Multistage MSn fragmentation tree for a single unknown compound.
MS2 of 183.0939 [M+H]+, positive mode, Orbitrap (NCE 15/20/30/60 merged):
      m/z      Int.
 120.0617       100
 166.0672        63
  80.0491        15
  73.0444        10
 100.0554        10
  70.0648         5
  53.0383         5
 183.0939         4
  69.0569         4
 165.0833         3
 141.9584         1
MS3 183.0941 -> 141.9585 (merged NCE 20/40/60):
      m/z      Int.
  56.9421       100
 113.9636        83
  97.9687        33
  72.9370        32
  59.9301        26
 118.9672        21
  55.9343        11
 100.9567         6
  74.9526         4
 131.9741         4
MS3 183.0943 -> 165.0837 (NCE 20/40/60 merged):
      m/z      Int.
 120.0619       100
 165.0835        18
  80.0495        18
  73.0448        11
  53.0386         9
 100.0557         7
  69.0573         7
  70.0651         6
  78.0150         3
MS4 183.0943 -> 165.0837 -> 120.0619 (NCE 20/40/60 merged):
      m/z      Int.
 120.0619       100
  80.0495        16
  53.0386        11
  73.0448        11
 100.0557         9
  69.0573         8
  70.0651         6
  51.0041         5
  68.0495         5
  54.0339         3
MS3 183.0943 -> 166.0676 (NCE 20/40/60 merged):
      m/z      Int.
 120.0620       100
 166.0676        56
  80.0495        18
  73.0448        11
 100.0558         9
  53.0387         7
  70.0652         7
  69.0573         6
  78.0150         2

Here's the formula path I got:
C6H13F2N2O2+ -(H2O)-> C6H11F2N2O+ -(CH3NO)-> C5H8F2N+
C6H13F2N2O2+ -(H3N)-> C6H10F2NO2+
What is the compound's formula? C6H12F2N2O2. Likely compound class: Carboxylic acids and derivatives / Amino acids, peptides, and analogues. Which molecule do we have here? Eflornithine. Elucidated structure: NCCCC(N)(C(=O)O)C(F)F.
